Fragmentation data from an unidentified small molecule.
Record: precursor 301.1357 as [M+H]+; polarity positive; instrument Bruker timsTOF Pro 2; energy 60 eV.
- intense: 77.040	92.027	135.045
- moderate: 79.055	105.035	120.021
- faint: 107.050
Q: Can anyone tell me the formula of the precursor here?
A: C17H18FN2O2+
Q: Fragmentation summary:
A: 135.045 C8H7O2+, 120.021 C7H4O2+
Q: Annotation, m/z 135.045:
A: C8H7O2+
Q: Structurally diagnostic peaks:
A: 135.045 = methylenedioxybenzyl or methoxybenzoyl
Q: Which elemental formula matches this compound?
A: C17H17FN2O2
Q: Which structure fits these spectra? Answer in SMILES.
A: COc1ccccc1C(=O)Nc1ccc2c(c1F)CCNC2
